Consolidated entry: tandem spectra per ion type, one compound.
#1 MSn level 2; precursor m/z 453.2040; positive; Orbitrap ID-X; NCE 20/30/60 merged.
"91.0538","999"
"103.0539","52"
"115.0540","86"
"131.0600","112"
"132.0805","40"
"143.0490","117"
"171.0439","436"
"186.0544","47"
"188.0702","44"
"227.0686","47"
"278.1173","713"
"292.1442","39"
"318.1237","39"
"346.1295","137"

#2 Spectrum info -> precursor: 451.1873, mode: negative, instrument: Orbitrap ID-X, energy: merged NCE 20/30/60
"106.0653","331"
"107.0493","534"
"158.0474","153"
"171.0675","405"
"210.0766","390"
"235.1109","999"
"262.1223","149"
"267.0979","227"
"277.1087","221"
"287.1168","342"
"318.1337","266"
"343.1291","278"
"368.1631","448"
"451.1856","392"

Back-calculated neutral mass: 452.1967 from 453.2040 as [M+H]+, 452.1946 from 451.1873 as [M-H]-.
Best-fit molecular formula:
C26H24N6O2
Major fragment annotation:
from the [M+H]+ precursor, 346.1295 C19H16N5O2+, 278.1173 C18H16NO2+, 143.0490 C10H7O+, 103.0539 C8H7+, 91.0538 C7H7+
Q: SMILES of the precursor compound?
CC1=C(C(=O)Nc2ccccc2C)C(c2ccccc2OCc2ccccc2)n2nnnc2N1
